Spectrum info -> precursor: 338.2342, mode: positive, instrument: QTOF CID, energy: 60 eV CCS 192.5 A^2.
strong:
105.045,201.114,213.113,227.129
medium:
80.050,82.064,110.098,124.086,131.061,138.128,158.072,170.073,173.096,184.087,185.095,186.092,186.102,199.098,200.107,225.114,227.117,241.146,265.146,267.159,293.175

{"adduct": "[M+H]+", "precursor_ion": "C20H28N5+", "fragments": "293.175 C18H21N4+, 227.129 C13H15N4+, 213.113 C12H13N4+, 201.114 C11H13N4+, 186.102 C11H12N3+, 185.095 C11H11N3+, 184.087 C11H10N3+, 105.045 C6H5N2+", "formula": "C20H27N5", "rdbe": "10", "smiles": "CCc1cc(N2CCCC3(CCNCC3)C2)nc(-c2ccncc2)n1"}
